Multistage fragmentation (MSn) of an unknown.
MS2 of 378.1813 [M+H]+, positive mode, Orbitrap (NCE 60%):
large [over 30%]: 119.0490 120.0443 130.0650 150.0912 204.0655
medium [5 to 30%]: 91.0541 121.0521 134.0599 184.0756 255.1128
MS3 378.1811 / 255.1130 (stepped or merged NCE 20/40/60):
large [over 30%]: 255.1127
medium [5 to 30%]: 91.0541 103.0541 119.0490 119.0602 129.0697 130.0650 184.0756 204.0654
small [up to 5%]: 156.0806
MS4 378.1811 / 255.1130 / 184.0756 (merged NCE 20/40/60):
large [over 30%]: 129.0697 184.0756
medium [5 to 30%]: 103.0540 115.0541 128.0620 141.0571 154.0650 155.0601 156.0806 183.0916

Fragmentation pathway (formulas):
C22H24N3O3+, minus C7H9NO gives C15H15N2O2+
Formula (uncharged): C22H23N3O3. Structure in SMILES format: COc1ccccc1N1CCN(C(=O)c2cc(-c3ccc(C)cc3)on2)CC1.
